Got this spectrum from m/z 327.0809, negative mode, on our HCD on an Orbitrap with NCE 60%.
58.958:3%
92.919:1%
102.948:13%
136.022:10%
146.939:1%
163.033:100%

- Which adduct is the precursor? [M-H]-
- Formula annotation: C17H16N2O3S
- Fragment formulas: 163.033 C8H7N2S-; 136.022 C7H6NS-
- Give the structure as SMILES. Cc1ccc2nc(NC(=O)C3C4CC5OC(=O)C3C5C4)sc2c1
